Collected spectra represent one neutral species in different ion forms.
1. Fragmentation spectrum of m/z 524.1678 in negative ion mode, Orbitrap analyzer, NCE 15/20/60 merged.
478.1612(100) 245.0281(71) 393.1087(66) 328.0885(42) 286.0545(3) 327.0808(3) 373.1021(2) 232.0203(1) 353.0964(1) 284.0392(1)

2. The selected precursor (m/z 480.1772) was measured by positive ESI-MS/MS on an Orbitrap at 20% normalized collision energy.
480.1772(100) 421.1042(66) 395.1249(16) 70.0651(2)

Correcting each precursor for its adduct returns 479.1696 from 524.1678 as [M+HCOO]-, 479.1699 from 480.1772 as [M+H]+.
1. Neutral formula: C23H25ClF3N5O
2. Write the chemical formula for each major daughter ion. from the [M+HCOO]- precursor, 478.1612 C23H24ClF3N5O-
3. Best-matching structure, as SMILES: CC(C)NC(=O)N1CCC(N=C2Nc3cc(F)ccc3N(CC(F)F)c3ccc(Cl)cc32)C1
4. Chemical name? NVS-PAK1-1
